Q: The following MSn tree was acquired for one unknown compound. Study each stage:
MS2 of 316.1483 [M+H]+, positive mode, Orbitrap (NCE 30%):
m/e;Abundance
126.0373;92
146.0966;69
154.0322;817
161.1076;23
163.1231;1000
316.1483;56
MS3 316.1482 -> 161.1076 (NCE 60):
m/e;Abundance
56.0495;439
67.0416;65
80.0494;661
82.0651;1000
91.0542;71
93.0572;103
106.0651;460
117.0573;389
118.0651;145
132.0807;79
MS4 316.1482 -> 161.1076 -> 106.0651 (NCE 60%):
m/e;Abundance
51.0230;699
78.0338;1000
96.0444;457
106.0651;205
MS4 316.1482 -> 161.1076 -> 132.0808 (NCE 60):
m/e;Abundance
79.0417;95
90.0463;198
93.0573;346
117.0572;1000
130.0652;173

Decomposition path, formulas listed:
C17H22N3OS+ -(C7H9NOS)-> C10H13N2+ -(C3H5N)-> C7H8N+
C17H22N3OS+ -(C7H9NOS)-> C10H13N2+ -(CH3N)-> C9H10N+
Write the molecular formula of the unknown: C17H21N3OS
Compound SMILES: CCc1nc(CC(=O)N2CCC(c3ccccn3)CC2)cs1
